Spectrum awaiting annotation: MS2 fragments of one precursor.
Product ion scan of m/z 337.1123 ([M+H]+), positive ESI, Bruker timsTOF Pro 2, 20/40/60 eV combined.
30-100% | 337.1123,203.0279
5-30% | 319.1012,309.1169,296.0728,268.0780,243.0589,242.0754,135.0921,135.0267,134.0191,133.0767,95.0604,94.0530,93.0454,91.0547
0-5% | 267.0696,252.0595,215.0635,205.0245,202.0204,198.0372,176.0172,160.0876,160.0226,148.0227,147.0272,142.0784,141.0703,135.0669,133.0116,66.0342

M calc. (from [M+H]+): 337.1123 - 1.0073 = 336.1050 Da
Taking C18H16N4OS from the 83 candidates at 10 ppm (+1.6 ppm error, RDBE 13).
Given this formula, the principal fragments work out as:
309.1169 C17H17N4S+, loss of carbon monoxide (CO)
243.0589 C13H11N2OS+, loss of C5H6N2
203.0279 C10H7N2OS+, loss of C8H10N2
94.0530 C5H6N2+, loss of C13H11N2OS
93.0454 C5H5N2+, loss of C13H12N2OS
Portions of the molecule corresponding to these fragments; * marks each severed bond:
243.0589 *C(=O)N(CC=C)c1nc(-c2ccccc2)cs1
203.0279 *C(=O)N(*)c1nc(-c2ccccc2)cs1
94.0530 *c1cc(C)ncn1
93.0454 *c1cc(C)ncn1
Assigned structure c1ccccc1-c1csc(N(CC=C)C(=O)c2cc(C)ncn2)n1; molecular formula C18H16N4OS.
